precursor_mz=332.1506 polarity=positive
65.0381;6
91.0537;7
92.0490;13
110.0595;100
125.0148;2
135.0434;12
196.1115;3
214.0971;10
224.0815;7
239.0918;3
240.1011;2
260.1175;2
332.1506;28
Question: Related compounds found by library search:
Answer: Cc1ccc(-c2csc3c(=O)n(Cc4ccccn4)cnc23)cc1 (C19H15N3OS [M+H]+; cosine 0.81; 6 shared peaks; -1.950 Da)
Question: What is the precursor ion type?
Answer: [M+H]+
Question: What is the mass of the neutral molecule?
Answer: 331.1433
Question: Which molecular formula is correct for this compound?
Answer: C19H17N5O
Question: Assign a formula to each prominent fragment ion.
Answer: 224.0815 C13H10N3O+, 92.0490 C6H6N+, 91.0537 C7H7+
Question: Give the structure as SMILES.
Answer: Cc1ccc(-n2ncc3c(=O)n(Cc4ccccn4)cnc32)c(C)c1
Question: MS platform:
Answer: Orbitrap ID-X
Question: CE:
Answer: NCE 45
